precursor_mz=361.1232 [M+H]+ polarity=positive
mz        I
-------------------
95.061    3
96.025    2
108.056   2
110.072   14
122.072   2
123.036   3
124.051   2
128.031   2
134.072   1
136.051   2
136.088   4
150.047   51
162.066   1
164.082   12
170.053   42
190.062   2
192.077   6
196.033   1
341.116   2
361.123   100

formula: C16H14F2N6O2
fragments: 170.053 C7H6F2N3+; 150.047 C7H5FN3+
smiles: Cn1cc(N2CC(c3nc(-c4ccc(C(F)F)nc4)no3)CC2=O)cn1
instrument: Bruker timsTOF Pro 2
collision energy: 20/40/60 eV combined
